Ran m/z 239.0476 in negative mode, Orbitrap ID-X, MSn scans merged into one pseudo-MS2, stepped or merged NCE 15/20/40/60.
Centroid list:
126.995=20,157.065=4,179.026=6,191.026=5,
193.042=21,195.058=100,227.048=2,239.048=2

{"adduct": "[M-H]-", "fragments": "195.058 C11H12ClO-; 193.042 C11H10ClO-; 179.026 C10H8ClO-", "formula": "C12H13ClO3", "smiles": "O=C(O)C1(c2cccc(Cl)c2)CCOCC1"}
